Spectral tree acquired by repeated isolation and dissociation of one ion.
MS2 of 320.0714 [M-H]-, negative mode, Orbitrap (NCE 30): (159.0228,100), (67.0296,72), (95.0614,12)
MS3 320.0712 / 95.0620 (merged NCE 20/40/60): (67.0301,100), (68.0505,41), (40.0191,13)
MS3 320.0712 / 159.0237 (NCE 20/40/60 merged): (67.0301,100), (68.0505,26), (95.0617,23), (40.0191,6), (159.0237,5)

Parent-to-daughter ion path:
C14H14N3O4S-, minus C9H7NO4S gives C5H7N2-
Proposed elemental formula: C14H15N3O4S. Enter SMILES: CCn1nccc1S(=O)(=O)N1c2ccccc2CC1C(=O)O.
